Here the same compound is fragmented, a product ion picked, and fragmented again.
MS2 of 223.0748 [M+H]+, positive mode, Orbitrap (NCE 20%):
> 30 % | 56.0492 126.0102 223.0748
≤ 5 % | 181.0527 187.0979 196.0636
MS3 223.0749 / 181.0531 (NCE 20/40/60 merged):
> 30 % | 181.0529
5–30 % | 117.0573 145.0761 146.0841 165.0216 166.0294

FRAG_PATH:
C10H12ClN4+, minus CH2N2 gives C9H10ClN2+
formula	C10H11ClN4
class	Organoheterocyclic compounds > Pyridines and derivatives > Halopyridines
np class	Alkaloids; Nicotinic acid alkaloids; Pyridine alkaloids
name	Acetamiprid
smiles	CC(=NC#N)N(C)Cc1ccc(Cl)nc1
reported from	Streptomyces canus
